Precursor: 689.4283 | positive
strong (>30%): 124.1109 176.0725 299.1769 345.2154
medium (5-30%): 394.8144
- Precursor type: [2M+H]+
- Composition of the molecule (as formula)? C20H28N2O3
- Fragment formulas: 345.2154 C20H29N2O3+, 299.1769 C18H23N2O2+, 176.0725 C10H10NO2+, 124.1109 C8H14N+
- What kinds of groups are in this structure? amide; benzene ring
- Structure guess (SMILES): CCOC1CC(NC(=O)Cc2ccc(NC(C)=O)cc2)C12CCCC2
- Instrument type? Bruker timsTOF Pro 2
- Collision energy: 20/40/60 eV combined
- Collision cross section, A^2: 277.5
